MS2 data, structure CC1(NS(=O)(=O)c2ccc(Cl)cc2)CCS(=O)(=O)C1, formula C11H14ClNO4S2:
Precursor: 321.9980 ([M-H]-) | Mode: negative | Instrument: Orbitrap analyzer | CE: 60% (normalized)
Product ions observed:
strong (>30%): 63.9618 78.9853
medium (5-30%): 125.0156 126.0109 189.9725
